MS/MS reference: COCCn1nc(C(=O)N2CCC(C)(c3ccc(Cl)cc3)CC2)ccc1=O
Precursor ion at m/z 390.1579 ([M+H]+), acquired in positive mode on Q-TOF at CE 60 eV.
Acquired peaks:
strong (>30%): 115.0550 [C9H7+] 116.0625 [C9H8+] 125.0170 [C7H6Cl+] 130.0785 [C10H10+] 137.0161 [C8H6Cl+] 151.0318 [C9H8Cl+] 165.0481 [C10H10Cl+] 194.0742 [C11H13ClN+]
medium (5-30%): 123.0561 [C6H7N2O+] 128.0628 [C10H8+] 129.0706 [C10H9+] 139.0319 [C8H8Cl+] 142.0786 [C11H10+] 143.0861 [C11H11+] 151.0507 [C7H7N2O2+] 179.0270
CCS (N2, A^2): 195.8
